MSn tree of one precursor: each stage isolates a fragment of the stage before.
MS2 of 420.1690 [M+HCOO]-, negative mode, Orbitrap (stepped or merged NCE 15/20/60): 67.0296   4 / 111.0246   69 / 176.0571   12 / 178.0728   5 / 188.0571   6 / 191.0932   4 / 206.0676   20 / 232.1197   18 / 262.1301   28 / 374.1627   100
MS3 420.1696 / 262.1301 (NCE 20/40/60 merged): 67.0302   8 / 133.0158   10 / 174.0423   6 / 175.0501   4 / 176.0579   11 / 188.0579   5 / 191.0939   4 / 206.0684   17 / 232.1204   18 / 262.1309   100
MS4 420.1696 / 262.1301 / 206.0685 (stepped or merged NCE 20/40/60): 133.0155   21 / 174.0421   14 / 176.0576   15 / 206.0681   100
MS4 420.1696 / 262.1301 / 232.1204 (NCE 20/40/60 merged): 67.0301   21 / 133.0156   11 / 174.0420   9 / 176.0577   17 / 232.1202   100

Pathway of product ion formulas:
C19H23FN5O5-, minus C7H7FO3 gives C12H16N5O2-, minus C4H8 gives C8H8N5O2-
C19H23FN5O5-, minus C7H7FO3 gives C12H16N5O2-, minus CH2O gives C11H14N5O-
Q: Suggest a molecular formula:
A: C18H22FN5O3
Q: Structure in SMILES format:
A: CC(C)(C)n1ncc2c(=O)[nH]c(NCC(O)COc3ccc(F)cc3)nc21
